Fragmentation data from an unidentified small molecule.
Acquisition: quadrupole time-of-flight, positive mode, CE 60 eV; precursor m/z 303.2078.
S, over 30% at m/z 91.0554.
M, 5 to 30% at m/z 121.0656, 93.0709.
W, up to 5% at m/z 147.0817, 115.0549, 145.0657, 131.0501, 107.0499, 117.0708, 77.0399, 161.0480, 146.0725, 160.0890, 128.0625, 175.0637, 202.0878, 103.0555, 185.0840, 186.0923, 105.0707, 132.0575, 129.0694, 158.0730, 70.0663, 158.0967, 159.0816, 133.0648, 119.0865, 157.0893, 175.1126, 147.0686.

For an [M+H]+ ion, the uncharged species has mass 303.2078 - 1.0073 = 302.2005 Da.
Got 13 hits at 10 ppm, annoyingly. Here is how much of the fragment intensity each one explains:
C11H26N8S +1.4 ppm, 58%
C18H26N2O2 +3.6 ppm, 96%
C11H23FN8O +8.7 ppm, 82%
C23H26 -9.7 ppm, 59%
Result: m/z 175.0637 explained (C10H9NO2+, C18H26N2O2); not explained (C11H23FN8O).
Fragment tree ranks C18H26N2O2 first (+3.6 ppm, RDBE 7).
The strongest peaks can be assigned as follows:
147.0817 C10H11O+, loss of C8H16N2O
121.0656 C8H9O+, loss of C10H18N2O
115.0549 C9H7+, loss of C9H20N2O2
93.0709 C7H9+, loss of C11H18N2O2
91.0554 C7H7+, loss of C11H20N2O2; benzyl/tropylium
Likely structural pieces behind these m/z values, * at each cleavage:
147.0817 *CC(*)Cc1ccccc1OC
121.0656 *Cc1ccccc1OC
93.0709 *Cc1ccccc1*
91.0554 *Cc1ccccc1*
Final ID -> C(C(=O)N1CCCC1Cc1ccccc1OC)C1(N)CCC1 | C18H26N2O2
